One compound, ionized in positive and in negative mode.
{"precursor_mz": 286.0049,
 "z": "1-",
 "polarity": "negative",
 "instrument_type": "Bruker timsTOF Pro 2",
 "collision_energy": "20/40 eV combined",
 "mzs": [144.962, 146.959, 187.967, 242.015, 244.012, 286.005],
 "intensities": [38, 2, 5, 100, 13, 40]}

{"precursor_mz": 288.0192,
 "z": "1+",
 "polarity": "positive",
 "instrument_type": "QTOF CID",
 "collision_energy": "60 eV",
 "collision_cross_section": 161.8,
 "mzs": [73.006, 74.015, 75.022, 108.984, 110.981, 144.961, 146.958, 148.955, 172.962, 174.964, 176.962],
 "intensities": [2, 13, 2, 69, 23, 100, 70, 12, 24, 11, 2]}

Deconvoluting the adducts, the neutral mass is 287.0122 from 286.0049 as [M-H]-; 287.0119 from 288.0192 as [M+H]+.
FORMULA	C12H11Cl2NO3
FRAGMENTS	from the [M+H]+ precursor, 144.961 C6H3Cl2+; 108.984 C6H2Cl+; 74.015 C6H2+
SMILES	O=C(O)C1CCN(C(=O)c2ccc(Cl)c(Cl)c2)C1
NAME	1-(3,4-dichlorobenzoyl)pyrrolidine-3-carboxylic acid
